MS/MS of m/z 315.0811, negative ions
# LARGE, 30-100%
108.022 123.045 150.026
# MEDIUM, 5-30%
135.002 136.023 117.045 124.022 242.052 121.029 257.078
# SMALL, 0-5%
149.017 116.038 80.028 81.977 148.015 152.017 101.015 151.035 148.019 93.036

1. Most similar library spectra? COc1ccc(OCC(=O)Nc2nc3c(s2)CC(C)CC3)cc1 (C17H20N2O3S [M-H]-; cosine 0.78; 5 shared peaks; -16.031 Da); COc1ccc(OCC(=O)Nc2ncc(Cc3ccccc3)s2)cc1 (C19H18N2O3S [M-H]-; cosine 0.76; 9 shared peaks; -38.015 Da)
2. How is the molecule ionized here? [M-H]-
3. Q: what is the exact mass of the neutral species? 316.0882
4. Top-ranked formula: C16H16N2O3S
5. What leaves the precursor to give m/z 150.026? C9H9O3
6. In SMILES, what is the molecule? CCc1cc(C#N)c(NC(=O)COc2cccc(OC)c2)s1
7. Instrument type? Bruker timsTOF Pro 2
8. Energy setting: 40 eV
9. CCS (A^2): 174.4
